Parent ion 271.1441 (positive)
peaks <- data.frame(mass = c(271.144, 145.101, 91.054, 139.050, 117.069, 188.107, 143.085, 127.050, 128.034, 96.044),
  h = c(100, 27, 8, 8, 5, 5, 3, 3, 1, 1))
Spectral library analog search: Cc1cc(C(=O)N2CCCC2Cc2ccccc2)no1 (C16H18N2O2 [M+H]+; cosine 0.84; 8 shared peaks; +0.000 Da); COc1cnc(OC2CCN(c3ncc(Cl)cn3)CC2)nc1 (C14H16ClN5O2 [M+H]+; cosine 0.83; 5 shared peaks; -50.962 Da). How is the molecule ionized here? [M+H]+. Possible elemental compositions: C16H18N2O2 (0.0 ppm), C8H20ClFN6O (-1.1 ppm), C13H22ClF3 (+2.3 ppm), C11H19ClN6 (+3.2 ppm), C13H19FN2O3 (-4.2 ppm); 11 CHNOPSFCl formulas within 5 ppm. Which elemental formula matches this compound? C16H18N2O2. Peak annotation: 145.101 C11H13+, 139.050 C6H7N2O2+, 91.054 C7H7+. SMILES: Cc1cc(C(=O)N2CCC(Cc3ccccc3)C2)no1. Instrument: Orbitrap ID-X. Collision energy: NCE 20.
